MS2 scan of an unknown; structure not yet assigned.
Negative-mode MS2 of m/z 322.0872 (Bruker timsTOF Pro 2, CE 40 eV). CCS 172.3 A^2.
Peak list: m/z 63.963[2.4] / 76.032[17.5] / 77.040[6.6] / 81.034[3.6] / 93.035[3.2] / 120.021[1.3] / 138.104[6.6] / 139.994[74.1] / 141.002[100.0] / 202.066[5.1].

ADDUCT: [M-H]-
NEUTRAL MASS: 323.0940
PRECURSOR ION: C14H16N3O4S-
FRAGMENTS: 141.002 C6H5O2S-; 138.104 C7H12N3-; 76.032 C6H4-
FORMULA: C14H17N3O4S
RDBE: 8
GROUPS: carboxylic acid, aniline nitrogen, sulfonamide, benzene ring, pyrazole
SMILES: CC(C)(C)n1cc(NS(=O)(=O)c2ccc(C(=O)O)cc2)cn1
